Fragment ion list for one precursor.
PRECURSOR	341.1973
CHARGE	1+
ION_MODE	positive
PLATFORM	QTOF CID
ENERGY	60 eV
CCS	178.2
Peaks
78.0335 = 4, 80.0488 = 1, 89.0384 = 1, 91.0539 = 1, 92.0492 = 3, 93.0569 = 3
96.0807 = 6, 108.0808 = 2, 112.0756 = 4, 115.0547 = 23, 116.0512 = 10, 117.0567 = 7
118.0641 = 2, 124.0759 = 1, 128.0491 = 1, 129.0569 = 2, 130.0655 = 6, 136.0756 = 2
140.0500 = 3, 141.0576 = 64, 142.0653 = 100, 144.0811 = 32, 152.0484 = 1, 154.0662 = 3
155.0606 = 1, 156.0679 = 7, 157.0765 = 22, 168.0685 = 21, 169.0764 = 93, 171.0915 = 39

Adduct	[M+H]+
Fragments	171.0915 C11H11N2+; 169.0764 C11H9N2+; 168.0685 C11H8N2+; 157.0765 C10H9N2+; 144.0811 C10H10N+; 142.0653 C10H8N+; 141.0576 C10H7N+; 116.0512 C8H6N+
Formula	C19H24N4O2
Smiles	CNC(=O)CC1(O)CCCN(Cc2ccc(-c3ccccn3)nc2)C1
